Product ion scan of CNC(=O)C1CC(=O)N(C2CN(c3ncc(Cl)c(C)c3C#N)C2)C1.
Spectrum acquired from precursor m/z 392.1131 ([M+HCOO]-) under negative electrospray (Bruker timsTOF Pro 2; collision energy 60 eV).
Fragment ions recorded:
112.0401 999 C5H6NO2-
84.0457 463 C4H6NO-
178.0163 305 C8H5ClN3-
142.0413 107 C8H4N3-
166.0171 55 C7H5ClN3-
124.0371 25
180.0346 22 C8H7ClN3-
165.0196 21
